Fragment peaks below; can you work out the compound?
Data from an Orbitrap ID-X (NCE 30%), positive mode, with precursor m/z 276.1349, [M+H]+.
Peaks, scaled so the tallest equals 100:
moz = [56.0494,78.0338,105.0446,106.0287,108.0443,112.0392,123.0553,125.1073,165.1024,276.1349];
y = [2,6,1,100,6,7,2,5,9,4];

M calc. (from [M+H]+): 276.1349 - 1.0073 = 275.1276 Da
8 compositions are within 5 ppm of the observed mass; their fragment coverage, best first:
C14H17N3O3 +2.3 ppm, 100%
C11H18FN3O4 -1.9 ppm, 27%
C12H22NO4P -3.7 ppm, 15%
C12H19F2N3S +3.1 ppm, 11%
C13H22ClNO3 -4.4 ppm, 7%
In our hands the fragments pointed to C14H17N3O3: +2.3 ppm, RDBE 8.
Assigned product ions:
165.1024 C9H13N2O+, loss of C5H5NO2
125.1073 C7H13N2+, loss of C7H5NO3
112.0392 C5H6NO2+, loss of C9H12N2O
108.0443 C6H6NO+, loss of C8H12N2O2
106.0287 C6H4NO+, loss of C8H14N2O2
78.0338 C5H4N+, loss of C9H14N2O3
So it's C1(N(CCC)C(=O)c2cccnc2)CC(=O)N(C)C1=O, which fits C14H17N3O3.
